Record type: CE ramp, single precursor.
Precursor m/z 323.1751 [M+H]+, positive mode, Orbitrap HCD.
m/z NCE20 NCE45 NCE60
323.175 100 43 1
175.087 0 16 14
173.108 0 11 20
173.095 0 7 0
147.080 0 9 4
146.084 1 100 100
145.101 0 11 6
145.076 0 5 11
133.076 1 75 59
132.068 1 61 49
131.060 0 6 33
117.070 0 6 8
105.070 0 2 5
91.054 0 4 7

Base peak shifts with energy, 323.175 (C20H23N2O2+) first, then 146.084 (C9H10N2+) at the top of the ramp.
Fragments: 175.087 C10H11N2O+; 173.108 C11H13N2+; 146.084 C9H10N2+; 145.101 C11H13+; 145.076 C9H9N2+; 133.076 C8H9N2+; 132.068 C8H8N2+; 131.060 C8H7N2+
Formula: C20H22N2O2
Smiles: OC(COc1ccc2c(c1)CCC2)Cn1c(C)nc2ccccc21
